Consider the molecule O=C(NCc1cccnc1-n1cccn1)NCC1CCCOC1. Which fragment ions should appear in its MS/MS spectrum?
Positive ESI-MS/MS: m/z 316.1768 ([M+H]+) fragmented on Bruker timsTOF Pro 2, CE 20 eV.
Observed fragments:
(201.0777,100%) [C10H9N4O+] / (158.0719,43%) [C9H8N3+] / (116.1074,36%) [C6H14NO+] / (175.0983,34%) [C9H11N4+] / (316.1774,19%) [C16H22N5O2+] / (181.1086,3%)
